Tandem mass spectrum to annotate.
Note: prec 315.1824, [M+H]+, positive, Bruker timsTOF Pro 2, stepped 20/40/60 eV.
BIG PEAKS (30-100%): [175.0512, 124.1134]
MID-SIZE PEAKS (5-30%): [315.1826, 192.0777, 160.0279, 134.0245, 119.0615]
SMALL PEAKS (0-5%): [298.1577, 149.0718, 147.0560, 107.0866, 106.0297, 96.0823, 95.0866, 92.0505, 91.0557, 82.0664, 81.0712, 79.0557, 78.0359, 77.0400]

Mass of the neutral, [M+H]+ basis: 315.1824 - 1.0073 = 314.1751 Da
Taking C17H22N4O2 from the 27 candidates at 10 ppm (+2.7 ppm error, RDBE 9).
Candidate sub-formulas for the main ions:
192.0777 C9H10N3O2+, loss of C8H13N
175.0512 C9H7N2O2+, loss of C8H16N2
134.0245 C7H4NO2+, loss of C10H19N3
124.1134 C8H14N+, loss of C9H9N3O2
119.0615 C7H7N2+, loss of C10H16N2O2
Likely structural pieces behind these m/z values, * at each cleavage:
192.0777 *NC(=O)c1occc1-c1cnn(C)c1
175.0512 *C(=O)c1occc1-c1cnn(C)c1
124.1134 *C1CCC2(CC1)CC2N
Output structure Cn1cc(-c2ccoc2C(=O)NC2CCC3(CC2)CC3N)cn1, formula C17H22N4O2.
